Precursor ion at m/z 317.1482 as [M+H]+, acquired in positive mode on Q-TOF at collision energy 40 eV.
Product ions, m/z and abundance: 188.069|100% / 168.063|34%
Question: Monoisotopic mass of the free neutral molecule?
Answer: 316.1399
Question: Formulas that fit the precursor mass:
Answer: C12H21ClN6O2 (-1.7 ppm), C10H25FN4O2S2 (+2.0 ppm), C15H19F3N2O2 (+3.4 ppm); 43 CHNOPSFCl formulas within 10 ppm
Question: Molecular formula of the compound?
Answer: C15H19F3N2O2
Question: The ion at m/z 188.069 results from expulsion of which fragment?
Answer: C6H11NO2
Question: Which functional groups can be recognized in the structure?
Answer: amide, alcohol, pyridine, trifluoromethyl
Question: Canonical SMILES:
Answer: CC(C)(C(=O)NC1CC(CO)C1)c1cccc(C(F)(F)F)n1
